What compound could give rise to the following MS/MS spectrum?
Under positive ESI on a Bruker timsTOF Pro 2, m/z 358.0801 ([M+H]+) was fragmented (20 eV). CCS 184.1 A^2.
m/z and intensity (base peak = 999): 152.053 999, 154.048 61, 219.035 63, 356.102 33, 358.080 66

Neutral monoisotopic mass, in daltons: 357.0718
Peak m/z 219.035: C9H7N4OS+
Neutral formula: C16H15N5OS2
Note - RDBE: 12
List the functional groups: tertiary amine, thiophene, pyrimidine
2D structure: Cn1c(=O)c2sccc2n2c(CN3CCc4sccc4C3)nnc12
